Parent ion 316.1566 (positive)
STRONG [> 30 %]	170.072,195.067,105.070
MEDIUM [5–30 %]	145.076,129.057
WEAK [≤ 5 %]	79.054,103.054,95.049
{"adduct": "[M+H]+", "formula": "C19H17N5", "precursor_ion": "C19H18N5+", "fragments": "195.067 C11H7N4+; 170.072 C10H8N3+; 145.076 C9H9N2+; 129.057 C9H7N+; 105.070 C8H9+; 103.054 C8H7+; 79.054 C6H7+", "smiles": "n1cccc2c(NC(=NC(C)c3ccccc3)NC#N)cccc12", "instrument": "Orbitrap ID-X", "collision_energy": "NCE 60%"}
